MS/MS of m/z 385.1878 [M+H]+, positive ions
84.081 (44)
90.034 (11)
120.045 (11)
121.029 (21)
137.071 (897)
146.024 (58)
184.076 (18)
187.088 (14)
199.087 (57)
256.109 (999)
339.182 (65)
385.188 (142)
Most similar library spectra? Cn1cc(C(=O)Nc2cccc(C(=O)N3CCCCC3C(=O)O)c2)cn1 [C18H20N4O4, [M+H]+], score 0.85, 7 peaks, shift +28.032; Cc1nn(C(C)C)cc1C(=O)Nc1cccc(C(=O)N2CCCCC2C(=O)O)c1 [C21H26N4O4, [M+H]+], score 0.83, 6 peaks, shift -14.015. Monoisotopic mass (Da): 384.1798. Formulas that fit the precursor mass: C20H24N4O4 (+2.0 ppm), C18H26F2N4OS (+2.6 ppm), C9H25F4N8O2P (+8.1 ppm); 85 CHNOPSFCl formulas within 10 ppm. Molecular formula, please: C20H24N4O4. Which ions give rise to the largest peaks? 339.182 C19H23N4O2+, 256.109 C14H14N3O2+, 199.087 C12H11N2O+, 146.024 C8H4NO2+, 137.071 C7H9N2O+, 84.081 C5H10N+. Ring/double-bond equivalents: 11. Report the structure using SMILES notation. Cc1nn(C)c(C)c1C(=O)Nc1cccc(C(=O)N2CCCCC2C(=O)O)c1. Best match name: 1-[3-(1,3,5-trimethyl-1H-pyrazole-4-amido)benzoyl]piperidine-2-carboxylic acid. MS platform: Bruker timsTOF Pro 2. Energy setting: stepped 20/40/60 eV. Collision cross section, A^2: 186.4.
